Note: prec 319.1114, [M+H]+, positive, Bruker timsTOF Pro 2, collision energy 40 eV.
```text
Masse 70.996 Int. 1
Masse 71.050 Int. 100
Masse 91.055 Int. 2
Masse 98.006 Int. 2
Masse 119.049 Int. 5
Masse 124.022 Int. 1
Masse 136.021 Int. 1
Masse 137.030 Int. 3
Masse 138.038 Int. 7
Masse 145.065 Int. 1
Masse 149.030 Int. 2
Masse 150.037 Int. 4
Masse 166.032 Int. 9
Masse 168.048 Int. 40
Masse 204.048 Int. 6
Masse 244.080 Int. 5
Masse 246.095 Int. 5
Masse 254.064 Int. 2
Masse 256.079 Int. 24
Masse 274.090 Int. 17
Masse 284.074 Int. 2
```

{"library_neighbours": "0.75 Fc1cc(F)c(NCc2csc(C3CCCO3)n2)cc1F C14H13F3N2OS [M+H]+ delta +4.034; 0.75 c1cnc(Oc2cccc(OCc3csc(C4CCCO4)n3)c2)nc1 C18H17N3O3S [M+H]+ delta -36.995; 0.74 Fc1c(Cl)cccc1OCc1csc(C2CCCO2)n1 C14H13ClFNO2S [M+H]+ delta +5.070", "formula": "C16H18N2O3S", "precursor_ion": "C16H19N2O3S+", "neutral_losses": "CH3NO (formamide (or NH3 + CO)) to 274.090", "groups": "amide, benzene ring, thiazole", "smiles": "NC(=O)Cc1ccccc1OCc1csc(C2CCCO2)n1"}
